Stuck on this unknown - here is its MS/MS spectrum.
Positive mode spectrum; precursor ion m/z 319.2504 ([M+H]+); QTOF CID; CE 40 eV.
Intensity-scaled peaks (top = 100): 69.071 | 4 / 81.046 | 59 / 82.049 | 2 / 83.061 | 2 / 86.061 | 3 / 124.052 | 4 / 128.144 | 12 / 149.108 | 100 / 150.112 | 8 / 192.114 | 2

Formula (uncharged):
C18H30N4O
Write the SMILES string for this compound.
C1CCCC1n1ccc(CNC(=O)N(CC2CCC2)C(C)C)n1
What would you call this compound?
3-(cyclobutylmethyl)-1-[(1-cyclopentyl-1H-pyrazol-3-yl)methyl]-3-(propan-2-yl)urea
